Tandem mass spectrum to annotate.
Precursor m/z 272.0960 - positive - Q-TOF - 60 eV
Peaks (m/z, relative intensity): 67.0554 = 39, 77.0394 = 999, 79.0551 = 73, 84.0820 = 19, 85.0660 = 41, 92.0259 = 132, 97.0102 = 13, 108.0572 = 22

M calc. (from [M+H]+): 272.0960 - 1.0073 = 271.0887 Da
Accurate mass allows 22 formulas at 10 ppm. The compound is C12H17NO4S (+3.3 ppm, 5 rings plus double bonds).
Candidate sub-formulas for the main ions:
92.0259 C6H4O+, loss of C6H14NO3S
85.0660 C5H9O+, loss of C7H9NO3S
79.0551 C6H7+, loss of C6H11NO4S
77.0394 C6H5+, loss of C6H13NO4S; phenyl
67.0554 C5H7+, loss of C7H11NO4S
Substructure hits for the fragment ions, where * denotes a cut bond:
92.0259 *Oc1ccccc1*
85.0660 *C1CCCOC1
79.0551 *c1ccccc1*
77.0394 *c1ccccc1*
All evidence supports C12H17NO4S with the connectivity COc1ccccc1S(=O)(=O)NC1CCCOC1.
